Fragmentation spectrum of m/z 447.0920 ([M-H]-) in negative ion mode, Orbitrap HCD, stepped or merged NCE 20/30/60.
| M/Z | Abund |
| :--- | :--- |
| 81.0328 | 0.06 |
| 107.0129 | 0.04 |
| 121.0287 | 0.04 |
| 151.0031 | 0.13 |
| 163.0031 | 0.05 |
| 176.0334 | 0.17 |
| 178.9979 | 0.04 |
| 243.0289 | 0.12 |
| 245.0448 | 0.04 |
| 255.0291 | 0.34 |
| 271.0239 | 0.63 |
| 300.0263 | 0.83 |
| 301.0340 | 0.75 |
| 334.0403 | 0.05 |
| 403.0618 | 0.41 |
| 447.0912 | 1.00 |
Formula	C21H20O11
Fragments	301.0340 C15H9O7-; 300.0263 C15H8O7-; 271.0239 C14H7O6-; 255.0291 C14H7O5-; 245.0448 C13H9O5-; 243.0289 C13H7O5-; 163.0031 C8H3O4-; 151.0031 C7H3O4-
Neutral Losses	C6H10O4 (an anhydro-deoxyhexose) to 301.0340
Diagnostic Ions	151.0031 = flavonoid A-ring RDA ion (1,3A-)
Class	Phenylpropanoids and polyketides > Flavonoids > Flavonoid glycosides
Name	quercitrin
Smiles	CC1OC(Oc2c(-c3ccc(O)c(O)c3)oc3cc(O)cc(O)c3c2=O)C(O)C(O)C1O
Reported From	Hypericum perforatum, Malus pumila and 426 more
